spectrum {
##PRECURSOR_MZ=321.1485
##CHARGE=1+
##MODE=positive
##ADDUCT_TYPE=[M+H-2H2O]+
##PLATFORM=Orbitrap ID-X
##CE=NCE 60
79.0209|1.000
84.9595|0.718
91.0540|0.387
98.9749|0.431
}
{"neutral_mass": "356.1624", "formula": "C21H24O5", "fragments": "91.0540 C7H7+", "diagnostic_ions": "91.0540 = benzyl/tropylium", "smiles": "COc1cc(CCc2ccccc2)c(C(=O)O)c2c1CC(C(C)(C)O)O2"}
